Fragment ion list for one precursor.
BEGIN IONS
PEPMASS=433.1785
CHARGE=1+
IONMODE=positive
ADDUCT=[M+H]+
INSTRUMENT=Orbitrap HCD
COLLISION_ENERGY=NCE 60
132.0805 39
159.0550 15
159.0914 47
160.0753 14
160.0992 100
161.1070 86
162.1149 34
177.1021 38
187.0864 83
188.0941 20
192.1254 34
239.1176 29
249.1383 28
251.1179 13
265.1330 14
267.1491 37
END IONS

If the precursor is [M+H]+, then M = 433.1785 - 1.0073 = 432.1712 Da.
Against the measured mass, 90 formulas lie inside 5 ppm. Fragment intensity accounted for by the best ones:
C23H21FN6O2 +0.5 ppm, 100%
C24H25N4O2P -0.7 ppm, 100%
C25H25ClN4O -1.1 ppm, 100%
C22H28N2O5S -1.5 ppm, 100%
The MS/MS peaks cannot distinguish C22H28N2O5S from C23H21FN6O2. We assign C22H28N2O5S (-1.5 ppm error, RDBE 10).
Fragment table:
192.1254 C11H16N2O+, loss of C11H13O4S
187.0864 C11H11N2O+, loss of C11H18O4S
177.1021 C10H13N2O+, loss of C12H16O4S
161.1070 C10H13N2+, loss of C12H16O5S
160.0992 C10H12N2+, loss of C12H17O5S
159.0914 C10H11N2+, loss of C12H18O5S
132.0805 C9H10N+, loss of C13H19NO5S
Fragment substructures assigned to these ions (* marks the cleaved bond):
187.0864 *CC(=O)N1CCCc2ccc(N*)cc21
177.1021 *Nc1ccc2c(c1)N(C(*)=O)CCC2
132.0805 *c1ccc2c(c1)N(*)CCC2
Note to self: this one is CCCOc1ccc(S(=O)(=O)Nc2ccc3c(c2)N(C(=O)COC)CCC3)cc1C, C22H28N2O5S.
